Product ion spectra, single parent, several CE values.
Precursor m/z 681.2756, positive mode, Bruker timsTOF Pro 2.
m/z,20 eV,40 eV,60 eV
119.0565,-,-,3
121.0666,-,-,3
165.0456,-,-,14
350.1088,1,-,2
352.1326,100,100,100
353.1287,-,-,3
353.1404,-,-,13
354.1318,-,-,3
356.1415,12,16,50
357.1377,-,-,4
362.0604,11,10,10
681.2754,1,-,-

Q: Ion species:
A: [2M+Na]+
Q: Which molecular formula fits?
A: C19H20FNO3
Q: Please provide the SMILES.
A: COc1ccccc1C(=O)NC1(c2ccc(F)cc2)CCOCC1
